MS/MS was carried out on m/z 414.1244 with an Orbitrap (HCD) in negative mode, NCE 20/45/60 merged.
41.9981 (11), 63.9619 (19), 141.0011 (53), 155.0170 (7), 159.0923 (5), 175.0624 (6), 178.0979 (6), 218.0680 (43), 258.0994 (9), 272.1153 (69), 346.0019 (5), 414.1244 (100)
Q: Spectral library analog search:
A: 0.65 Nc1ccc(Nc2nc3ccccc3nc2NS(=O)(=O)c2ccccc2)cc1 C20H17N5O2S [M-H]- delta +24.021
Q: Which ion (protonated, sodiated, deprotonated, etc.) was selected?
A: [M-H]-
Q: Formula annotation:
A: C19H21N5O4S
Q: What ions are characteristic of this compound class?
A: 41.9981 = cyanate
Q: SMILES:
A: CCC(CS(=O)(=O)c1ccccc1)NC(=O)c1cnn(-c2ccc(=O)[nH]n2)c1C
